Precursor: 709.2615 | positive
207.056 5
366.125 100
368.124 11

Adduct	[2M+Na]+
Formula	C18H21N3O2S
Fragments	366.125 C18H21N3NaO2S+, 207.056 C8H12N2NaOS+
Smiles	Cc1csc(C2CN(C(=O)NC3CCc4ccccc43)CCO2)n1
Instrument	Bruker timsTOF Pro 2
Collision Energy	20/40/60 eV combined
Ccs	255.2
